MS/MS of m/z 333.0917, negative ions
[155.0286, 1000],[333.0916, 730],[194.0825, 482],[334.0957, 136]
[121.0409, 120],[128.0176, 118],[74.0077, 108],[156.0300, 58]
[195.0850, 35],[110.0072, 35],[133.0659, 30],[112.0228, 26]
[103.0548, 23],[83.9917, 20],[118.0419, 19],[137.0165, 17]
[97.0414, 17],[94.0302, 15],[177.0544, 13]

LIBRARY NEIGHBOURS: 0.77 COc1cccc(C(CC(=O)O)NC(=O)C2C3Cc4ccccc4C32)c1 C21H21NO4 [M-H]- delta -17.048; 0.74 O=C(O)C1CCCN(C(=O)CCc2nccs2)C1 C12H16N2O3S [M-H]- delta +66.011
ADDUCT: [M-H]-
CANDIDATE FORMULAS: C16H18N2O4S (+0.7 ppm), C13H16F2N2O6 (+4.0 ppm), C15H21Cl2FN2O (-7.5 ppm), C9H23N2O7PS (+7.8 ppm); 85 CHNOPSFCl formulas within 10 ppm
FORMULA: C16H18N2O4S
SMILES: COc1ccc(C(CC(=O)O)NC(=O)CCc2nccs2)cc1
INSTRUMENT: Bruker timsTOF Pro 2
COLLISION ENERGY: stepped 20/40/60 eV
CCS: 185.3
